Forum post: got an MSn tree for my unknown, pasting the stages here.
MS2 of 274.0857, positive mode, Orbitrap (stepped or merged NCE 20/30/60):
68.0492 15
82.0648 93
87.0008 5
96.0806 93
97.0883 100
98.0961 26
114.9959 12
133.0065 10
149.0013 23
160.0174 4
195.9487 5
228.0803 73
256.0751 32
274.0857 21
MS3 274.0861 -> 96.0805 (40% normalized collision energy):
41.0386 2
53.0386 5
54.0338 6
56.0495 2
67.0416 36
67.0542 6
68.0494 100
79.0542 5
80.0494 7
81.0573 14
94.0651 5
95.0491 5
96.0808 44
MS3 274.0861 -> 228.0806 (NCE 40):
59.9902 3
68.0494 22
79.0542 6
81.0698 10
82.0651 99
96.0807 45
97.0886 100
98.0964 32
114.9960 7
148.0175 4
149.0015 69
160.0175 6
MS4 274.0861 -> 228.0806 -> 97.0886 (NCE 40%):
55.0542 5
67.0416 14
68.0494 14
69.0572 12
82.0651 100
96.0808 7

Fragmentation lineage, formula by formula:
C10H16N3O4S+ -(C4H6N2O4S)-> C6H10N+
C10H16N3O4S+ -(CH2O2)-> C9H14N3O2S+ -(C3H3N2O2S)-> C6H11N+
1. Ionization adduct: [M+H]+
2. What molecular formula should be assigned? C10H15N3O4S
3. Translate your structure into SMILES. CCC1(C(=O)O)CCN(S(=O)(=O)c2cnc[nH]2)C1
4. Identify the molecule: 3-ethyl-1-(1H-imidazole-4-sulfonyl)pyrrolidine-3-carboxylic acid
